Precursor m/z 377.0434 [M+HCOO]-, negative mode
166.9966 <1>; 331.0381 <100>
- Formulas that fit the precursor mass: C16H13FN2OS2 (-0.4 ppm), C9H14ClF5O5 (+0.6 ppm), C9H17ClN2O7S (+2.1 ppm), C18H9ClN4O (-3.9 ppm), C11H22ClO3PS2 (+4.7 ppm); 56 CHNOPSFCl formulas within 5 ppm
- Determine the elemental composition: C16H13FN2OS2
- Give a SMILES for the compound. Cc1nc2cc(NC(=O)CSc3ccc(F)cc3)ccc2s1
- Instrument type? Orbitrap ID-X
- Energy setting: NCE 15%
